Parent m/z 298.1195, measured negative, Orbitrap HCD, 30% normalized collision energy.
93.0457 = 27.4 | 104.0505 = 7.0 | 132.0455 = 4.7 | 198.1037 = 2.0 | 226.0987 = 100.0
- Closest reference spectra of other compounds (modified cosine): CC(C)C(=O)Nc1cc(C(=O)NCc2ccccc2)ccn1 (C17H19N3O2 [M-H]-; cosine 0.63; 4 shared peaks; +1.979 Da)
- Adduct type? [M-H]-
- What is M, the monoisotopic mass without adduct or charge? 299.1270
- Formula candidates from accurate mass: C14H19F2N3S (0.0 ppm), C16H17N3O3 (-0.7 ppm), C12H21F3NO2P (+1.9 ppm), C11H17F4N3O2 (+3.6 ppm); 16 CHNOPSFCl formulas within 5 ppm
- Deduce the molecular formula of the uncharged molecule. C16H17N3O3
- Formula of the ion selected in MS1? C16H16N3O3-
- Major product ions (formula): 226.0987 C13H12N3O-; 132.0455 C8H6NO-; 104.0505 C7H6N-; 93.0457 C5H5N2-
- Compound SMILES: c1nc(C)cc(C(=O)N(CCC(=O)O)Cc2ccccc2)n1
